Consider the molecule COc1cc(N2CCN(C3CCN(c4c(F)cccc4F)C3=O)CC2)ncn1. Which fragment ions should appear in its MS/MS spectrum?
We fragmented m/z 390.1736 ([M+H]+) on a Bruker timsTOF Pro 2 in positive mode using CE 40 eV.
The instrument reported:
111.054 / 0.93 "C5H7N2O+"
152.083 / 0.50
180.113 / 1.00 "C9H14N3O+"
283.089 / 0.05
